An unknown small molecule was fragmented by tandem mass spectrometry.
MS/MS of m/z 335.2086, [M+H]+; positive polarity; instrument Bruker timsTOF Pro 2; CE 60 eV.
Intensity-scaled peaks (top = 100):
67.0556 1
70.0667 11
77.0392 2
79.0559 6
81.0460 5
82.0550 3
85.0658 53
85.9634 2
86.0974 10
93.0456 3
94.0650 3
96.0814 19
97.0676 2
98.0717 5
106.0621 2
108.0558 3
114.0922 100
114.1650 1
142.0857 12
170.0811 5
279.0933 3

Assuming [M+H]+, subtracting the adduct gives 335.2086 - 1.0073 = 334.2013 Da for the neutral.
Formula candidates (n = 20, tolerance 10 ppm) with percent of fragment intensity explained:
C17H26N4O3 +2.5 ppm, 96%
C11H27N8O2P +5.6 ppm, 96%
C10H23FN10O2 +7.1 ppm, 96%
Coverage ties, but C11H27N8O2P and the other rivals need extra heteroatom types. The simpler C17H26N4O3 is right (+2.5 ppm; RDBE 7).
The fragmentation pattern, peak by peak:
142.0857 C7H12NO2+, loss of C10H15N3O
114.0922 C6H12NO+, loss of C11H15N3O2
96.0814 C6H10N+, loss of C11H17N3O3
86.0974 C5H12N+, loss of C12H15N3O3
85.0658 C5H9O+, loss of C12H18N4O2
79.0559 C6H7+, loss of C11H20N4O3
70.0667 C4H8N+, loss of C13H19N3O3
Explained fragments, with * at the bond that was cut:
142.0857 *CN1CCCCC(O)C1=O
85.0658 *CCCCC(*)O
Our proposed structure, Cc1c(NC(=O)CN2CCCCC(O)C2=O)cnn1C1CCCC1, matches the formula C17H26N4O3.
